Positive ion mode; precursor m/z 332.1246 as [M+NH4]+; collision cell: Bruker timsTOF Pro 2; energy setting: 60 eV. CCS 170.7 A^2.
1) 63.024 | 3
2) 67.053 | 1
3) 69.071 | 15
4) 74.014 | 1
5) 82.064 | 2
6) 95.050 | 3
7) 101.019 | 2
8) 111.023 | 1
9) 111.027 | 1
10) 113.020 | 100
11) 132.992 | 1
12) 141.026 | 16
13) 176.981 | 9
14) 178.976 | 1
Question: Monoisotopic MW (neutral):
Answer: 314.0901
Question: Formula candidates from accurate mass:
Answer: C14H16F2N2O2S (+2.3 ppm), C11H14F4N2O4 (+5.7 ppm), C9H11FN8O4 (+6.5 ppm), C7H13F3N8OS (+7.2 ppm), C11H18Cl2F2N4 (+9.9 ppm); 61 CHNOPSFCl formulas within 10 ppm
Question: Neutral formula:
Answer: C14H16F2N2O2S
Question: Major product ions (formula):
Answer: 176.981 C6H3F2O2S+, 113.020 C6H3F2+, 69.071 C5H9+
Question: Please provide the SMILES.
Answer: CC(C1CC1)N(CCC#N)S(=O)(=O)c1cccc(F)c1F
